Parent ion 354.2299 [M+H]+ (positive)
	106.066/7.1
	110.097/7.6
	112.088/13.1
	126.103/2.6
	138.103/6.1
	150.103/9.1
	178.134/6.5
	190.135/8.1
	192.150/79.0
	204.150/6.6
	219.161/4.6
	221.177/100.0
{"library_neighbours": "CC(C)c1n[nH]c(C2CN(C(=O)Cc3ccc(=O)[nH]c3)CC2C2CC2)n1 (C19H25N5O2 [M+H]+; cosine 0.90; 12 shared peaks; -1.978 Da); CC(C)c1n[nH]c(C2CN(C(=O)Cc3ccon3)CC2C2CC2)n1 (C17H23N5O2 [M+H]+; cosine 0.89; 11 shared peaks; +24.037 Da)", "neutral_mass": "353.2216", "formula": "C20H27N5O", "smiles": "CC(C)c1n[nH]c(C2CN(C(=O)c3[nH]ccc3C3CC3)CC2C2CC2)n1", "instrument": "Bruker timsTOF Pro 2", "collision_energy": "40 eV", "ccs": "189.0"}
